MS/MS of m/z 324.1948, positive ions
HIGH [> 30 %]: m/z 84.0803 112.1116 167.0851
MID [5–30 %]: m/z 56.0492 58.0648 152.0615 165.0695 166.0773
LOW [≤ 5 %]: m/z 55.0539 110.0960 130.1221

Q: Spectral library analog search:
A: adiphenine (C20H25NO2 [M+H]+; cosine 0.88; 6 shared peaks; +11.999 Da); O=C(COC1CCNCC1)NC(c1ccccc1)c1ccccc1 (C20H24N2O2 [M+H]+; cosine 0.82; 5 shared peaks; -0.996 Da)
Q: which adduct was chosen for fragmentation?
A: [M+H]+
Q: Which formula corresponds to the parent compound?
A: C21H25NO2
Q: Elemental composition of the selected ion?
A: C21H26NO2+
Q: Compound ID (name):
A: piperidolate
Q: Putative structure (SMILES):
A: C1CC(OC(=O)C(c2ccccc2)c2ccccc2)CN(CC)C1
Q: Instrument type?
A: Orbitrap ID-X
Q: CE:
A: NCE 60
